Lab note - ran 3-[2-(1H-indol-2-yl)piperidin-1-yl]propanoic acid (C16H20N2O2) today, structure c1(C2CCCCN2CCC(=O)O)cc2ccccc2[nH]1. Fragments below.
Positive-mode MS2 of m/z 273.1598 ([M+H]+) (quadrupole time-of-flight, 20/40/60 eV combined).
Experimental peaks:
117.058: 0.03 | 118.066: 0.03 | 128.058: 0.07 | 129.070: 0.06 | 130.066: 0.18 |
142.073: 0.04 | 143.074: 0.21 | 154.066: 0.04 | 155.074: 0.03 | 156.083: 0.29 |
167.075: 0.04 | 168.082: 0.10 | 169.089: 0.05 | 182.097: 0.03 | 184.113: 1.00 |
273.161: 0.14
Ion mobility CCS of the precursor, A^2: 163.2
